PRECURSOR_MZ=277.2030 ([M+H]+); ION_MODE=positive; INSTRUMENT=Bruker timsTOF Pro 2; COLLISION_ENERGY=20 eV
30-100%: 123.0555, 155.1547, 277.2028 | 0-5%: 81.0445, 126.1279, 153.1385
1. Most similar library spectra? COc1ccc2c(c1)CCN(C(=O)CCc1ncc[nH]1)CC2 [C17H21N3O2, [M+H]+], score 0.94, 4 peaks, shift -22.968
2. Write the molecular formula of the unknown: C15H24N4O
3. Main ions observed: 155.1547 C9H19N2+; 123.0555 C6H7N2O+
4. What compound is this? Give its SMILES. CN1CCCC2(CCN(C(=O)CCc3c[nH]cn3)C2)C1
